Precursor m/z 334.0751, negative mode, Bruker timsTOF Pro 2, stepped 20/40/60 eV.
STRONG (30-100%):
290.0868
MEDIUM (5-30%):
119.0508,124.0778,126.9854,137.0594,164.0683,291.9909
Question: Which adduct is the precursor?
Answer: [M-H]-
Question: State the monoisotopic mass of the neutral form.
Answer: 335.0827
Question: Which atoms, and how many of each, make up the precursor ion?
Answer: C16H16NO5S-
Question: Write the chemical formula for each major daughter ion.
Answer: 290.0868 C15H16NO3S-; 137.0594 C8H9O2-; 124.0778 C7H10NO-
Question: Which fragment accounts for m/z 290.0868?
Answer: C15H16NO3S-
Question: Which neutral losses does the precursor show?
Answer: CO2 (carbon dioxide) to 290.0868
Question: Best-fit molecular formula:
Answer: C16H17NO5S
Question: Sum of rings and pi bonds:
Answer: 9
Question: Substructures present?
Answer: carboxylic acid; amide; morpholine; furan; thiophene
Question: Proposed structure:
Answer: C(=O)(c1ccc(C(=O)O)s1)N1CCOCC1c1ccc(CC)o1
Question: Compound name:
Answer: 5-[3-(5-ethylfuran-2-yl)morpholine-4-carbonyl]thiophene-2-carboxylic acid
